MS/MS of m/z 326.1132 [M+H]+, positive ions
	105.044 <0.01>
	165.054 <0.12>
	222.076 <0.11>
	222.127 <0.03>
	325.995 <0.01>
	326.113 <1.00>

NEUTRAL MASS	325.1063
FORMULA	C17H15N3O4
FRAGMENTS	165.054 C9H9O3+
RDBE	12
SMILES	COc1ccc(C(=O)Nc2cc(-c3cccnc3)no2)c(OC)c1
NAME	2,4-DIMETHOXY-N-[3-(PYRIDIN-3-YL)-1,2-OXAZOL-5-YL]BENZAMIDE
INSTRUMENT	Orbitrap ID-X
COLLISION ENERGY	20% (normalized)
